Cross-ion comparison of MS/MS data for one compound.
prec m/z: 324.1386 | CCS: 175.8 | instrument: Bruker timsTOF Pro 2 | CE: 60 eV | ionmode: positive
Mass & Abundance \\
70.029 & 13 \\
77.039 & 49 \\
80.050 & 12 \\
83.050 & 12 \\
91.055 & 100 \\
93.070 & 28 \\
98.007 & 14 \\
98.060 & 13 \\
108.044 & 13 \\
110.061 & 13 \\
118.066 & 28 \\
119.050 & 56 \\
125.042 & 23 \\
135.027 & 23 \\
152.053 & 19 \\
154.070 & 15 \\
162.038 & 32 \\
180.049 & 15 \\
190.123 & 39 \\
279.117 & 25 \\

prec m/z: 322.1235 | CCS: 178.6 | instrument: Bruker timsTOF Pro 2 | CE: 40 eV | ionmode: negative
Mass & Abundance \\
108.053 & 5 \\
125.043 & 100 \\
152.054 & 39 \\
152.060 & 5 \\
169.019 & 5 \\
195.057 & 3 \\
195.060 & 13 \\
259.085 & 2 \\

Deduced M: 323.1313 from 324.1386 as [M+H]+, 323.1308 from 322.1235 as [M-H]-.
formula	C15H21N3O3S
fragments	from the [M-H]- precursor, 195.060 C9H11N2OS-, 152.060 C7H8N2O2-, 152.054 C8H10NS-
smiles	NC(=O)C1(O)CCN(C(=O)c2scnc2C2CCCC2)CC1
